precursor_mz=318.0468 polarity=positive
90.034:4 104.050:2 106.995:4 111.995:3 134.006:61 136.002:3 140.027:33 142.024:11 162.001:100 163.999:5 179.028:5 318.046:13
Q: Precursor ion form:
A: [M+H]+
Q: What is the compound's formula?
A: C15H12ClN3OS
Q: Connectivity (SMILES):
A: CC(NC(=O)c1ccc2ncsc2c1)c1ccc(Cl)cn1
Q: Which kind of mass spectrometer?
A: Bruker timsTOF Pro 2
Q: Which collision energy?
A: stepped 20/40/60 eV
Q: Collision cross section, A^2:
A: 173.4
